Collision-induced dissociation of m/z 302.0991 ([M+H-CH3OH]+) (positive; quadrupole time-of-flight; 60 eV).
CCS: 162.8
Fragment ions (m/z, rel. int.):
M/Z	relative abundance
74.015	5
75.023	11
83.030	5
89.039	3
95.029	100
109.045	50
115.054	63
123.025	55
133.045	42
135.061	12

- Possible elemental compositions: C18H17F2NO3 (+1.2 ppm), C16H19F4NS (+1.8 ppm), C10H16FN7O5 (-5.0 ppm), C13H26ClF2NS2 (+5.1 ppm), C8H21ClFN7O2S (+9.1 ppm); 63 CHNOPSFCl formulas within 10 ppm
- Which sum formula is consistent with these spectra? C18H17F2NO3
- Any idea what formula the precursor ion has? C17H14F2NO2+
- Groups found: ester; amide; methoxy; benzene ring; aryl fluoride
- Molecular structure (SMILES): COC(=O)C(CNC(=O)c1ccc(F)cc1)Cc1ccc(F)cc1
